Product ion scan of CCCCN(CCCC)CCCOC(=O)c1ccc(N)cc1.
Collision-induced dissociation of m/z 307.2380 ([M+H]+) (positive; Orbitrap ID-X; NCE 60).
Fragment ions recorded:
strong (>30%): 120.0442 [C7H6NO+]
medium (5-30%): 58.0650 92.0493 [C6H6N+] 100.1119 [C6H14N+]
weak (<5%): 65.0384 [C5H5+] 110.0599 [C6H8NO+] 142.1590 [C9H20N+] 178.0864 [C10H12NO2+]
